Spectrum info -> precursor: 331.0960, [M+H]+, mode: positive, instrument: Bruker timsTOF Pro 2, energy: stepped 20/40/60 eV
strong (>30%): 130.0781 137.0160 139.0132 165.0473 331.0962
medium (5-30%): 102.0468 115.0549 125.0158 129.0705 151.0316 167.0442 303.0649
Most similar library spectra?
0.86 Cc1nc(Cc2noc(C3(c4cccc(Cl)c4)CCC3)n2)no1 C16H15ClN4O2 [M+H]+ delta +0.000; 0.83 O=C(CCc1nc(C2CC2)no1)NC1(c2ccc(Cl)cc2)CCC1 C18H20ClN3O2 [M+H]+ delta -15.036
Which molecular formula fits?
C16H15ClN4O2
What's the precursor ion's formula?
C16H16ClN4O2+
Major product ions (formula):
165.0473 C10H10Cl+; 151.0316 C9H8Cl+; 137.0160 C8H6Cl+; 130.0781 C10H10+; 102.0468 C8H6+
Which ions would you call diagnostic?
125.0158 = chlorobenzyl
Canonical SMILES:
Cc1nc(Cc2noc(C3(c4ccc(Cl)cc4)CCC3)n2)no1
